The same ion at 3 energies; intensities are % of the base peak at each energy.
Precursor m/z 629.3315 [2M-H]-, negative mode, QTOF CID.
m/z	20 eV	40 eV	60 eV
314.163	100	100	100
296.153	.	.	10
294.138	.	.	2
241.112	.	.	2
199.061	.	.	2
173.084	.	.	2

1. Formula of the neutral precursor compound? C16H21N5O2
2. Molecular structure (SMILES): c1(CNC(=O)CC2CN(C)CC2O)cccc(-c2nnc[nH]2)c1
